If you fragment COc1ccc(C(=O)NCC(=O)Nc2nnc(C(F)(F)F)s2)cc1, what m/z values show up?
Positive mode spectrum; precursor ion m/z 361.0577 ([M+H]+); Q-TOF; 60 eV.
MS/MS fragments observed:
abundant, > 30 %	77.0387 [C6H5+] 135.0443 [C8H7O2+]
less abundant, 5–30 %	92.0258 107.0475 [C7H7O+] 107.0503
